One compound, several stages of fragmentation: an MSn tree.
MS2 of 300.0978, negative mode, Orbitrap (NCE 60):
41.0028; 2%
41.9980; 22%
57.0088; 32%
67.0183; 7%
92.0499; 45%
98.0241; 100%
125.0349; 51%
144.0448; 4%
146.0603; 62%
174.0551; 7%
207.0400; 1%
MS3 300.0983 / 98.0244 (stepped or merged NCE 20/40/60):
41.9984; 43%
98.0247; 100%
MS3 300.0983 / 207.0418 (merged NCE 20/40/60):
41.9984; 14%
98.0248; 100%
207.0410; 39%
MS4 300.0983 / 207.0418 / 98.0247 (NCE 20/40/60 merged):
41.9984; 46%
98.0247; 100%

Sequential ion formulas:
C15H14N3O4-, minus C11H10N2O2 gives C4H4NO2-
C15H14N3O4-, minus C6H7N gives C9H7N2O4-, minus C5H3NO2 gives C4H4NO2-
Question: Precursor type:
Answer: [M-H]-
Question: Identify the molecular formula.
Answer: C15H15N3O4
Question: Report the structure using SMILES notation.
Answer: O=C(CCC(=O)Nc1ccccc1)NNC(=O)c1ccco1
